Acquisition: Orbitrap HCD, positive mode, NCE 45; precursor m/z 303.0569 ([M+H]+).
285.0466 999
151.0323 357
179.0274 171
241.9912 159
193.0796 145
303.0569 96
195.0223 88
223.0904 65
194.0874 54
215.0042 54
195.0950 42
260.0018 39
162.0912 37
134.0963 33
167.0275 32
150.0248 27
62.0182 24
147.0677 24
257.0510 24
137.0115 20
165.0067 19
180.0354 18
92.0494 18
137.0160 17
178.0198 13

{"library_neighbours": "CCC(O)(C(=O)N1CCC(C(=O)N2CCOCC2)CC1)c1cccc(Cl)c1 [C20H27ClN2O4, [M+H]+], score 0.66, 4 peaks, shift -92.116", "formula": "C11H15N2O4PS", "neutral_losses": "H2O (water) to 285.0466", "smiles": "CC(C)Cc1sc(N)nc1-c1ccc(P(=O)(O)O)o1"}
